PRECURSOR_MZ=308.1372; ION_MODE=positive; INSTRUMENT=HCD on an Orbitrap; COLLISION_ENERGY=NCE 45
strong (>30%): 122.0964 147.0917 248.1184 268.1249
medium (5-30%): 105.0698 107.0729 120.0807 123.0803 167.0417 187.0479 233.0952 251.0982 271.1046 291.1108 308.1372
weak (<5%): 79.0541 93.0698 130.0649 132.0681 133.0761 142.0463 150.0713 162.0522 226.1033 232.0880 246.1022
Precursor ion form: [M+H]+
What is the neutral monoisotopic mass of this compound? 307.1296
Formula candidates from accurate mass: C11H22FN5S2 (-0.5 ppm), C16H16F3N3 (+0.9 ppm), C14H13N9 (+1.7 ppm), C10H18FN5O5 (+2.4 ppm); 12 CHNOPSFCl formulas within 5 ppm
Which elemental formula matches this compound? C16H16F3N3
Formula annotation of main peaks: 271.1046 C16H13F2N2+; 268.1249 C16H15FN3+; 248.1184 C16H14N3+; 147.0917 C9H11N2+; 122.0964 C8H12N+
Structural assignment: Cc1cc(C)cc(NC(N)=Nc2ccccc2C(F)(F)F)c1
State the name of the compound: 1A-116
